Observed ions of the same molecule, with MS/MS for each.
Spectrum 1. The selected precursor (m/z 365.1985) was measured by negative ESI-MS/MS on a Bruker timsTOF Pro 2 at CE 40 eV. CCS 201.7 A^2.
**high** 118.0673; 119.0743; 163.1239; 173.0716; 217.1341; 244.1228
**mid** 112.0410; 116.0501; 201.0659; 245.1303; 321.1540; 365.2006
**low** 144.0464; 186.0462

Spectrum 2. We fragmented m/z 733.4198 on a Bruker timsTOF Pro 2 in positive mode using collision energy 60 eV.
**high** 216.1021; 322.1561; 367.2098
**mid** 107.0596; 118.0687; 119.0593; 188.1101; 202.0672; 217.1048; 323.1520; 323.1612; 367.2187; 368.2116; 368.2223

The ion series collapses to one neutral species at 366.2058 from 365.1985 as [M-H]-; 366.2063 from 733.4198 as [2M+H]+.
Elemental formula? C21H26N4O2
Which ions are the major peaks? from the [2M+H]+ precursor, 322.1561 C19H20N3O2+; 216.1021 C13H14NO2+; 119.0593 C7H7N2+; 107.0596 C6H7N2+
Q: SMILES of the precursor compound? N1(C)C(=O)CC(C(=O)Nc2cc(C)cc(CN(C)C)c2)C1c1cccnc1
